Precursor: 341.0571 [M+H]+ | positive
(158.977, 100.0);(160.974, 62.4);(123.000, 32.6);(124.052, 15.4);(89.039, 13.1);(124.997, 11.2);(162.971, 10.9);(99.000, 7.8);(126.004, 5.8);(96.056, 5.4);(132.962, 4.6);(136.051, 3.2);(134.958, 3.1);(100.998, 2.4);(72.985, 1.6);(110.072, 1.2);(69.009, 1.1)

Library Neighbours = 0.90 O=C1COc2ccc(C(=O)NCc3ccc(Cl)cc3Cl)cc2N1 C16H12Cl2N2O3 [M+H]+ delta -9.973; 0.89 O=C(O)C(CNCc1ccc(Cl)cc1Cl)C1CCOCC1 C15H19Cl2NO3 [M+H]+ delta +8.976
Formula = C14H14Cl2N4O2
Fragments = 158.977 C7H5Cl2+; 123.000 C7H4Cl+; 89.039 C7H5+
Groups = amide, benzene ring, pyrazole, aryl chloride
Smiles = CN(Cc1ccc(Cl)cc1Cl)C(=O)C(=O)Nc1ccn(C)n1
Name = N'-[(2,4-dichlorophenyl)methyl]-N'-methyl-N-(1-methyl-1H-pyrazol-3-yl)ethanediamide
Instrument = Bruker timsTOF Pro 2
Collision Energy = 60 eV
Ccs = 180.5
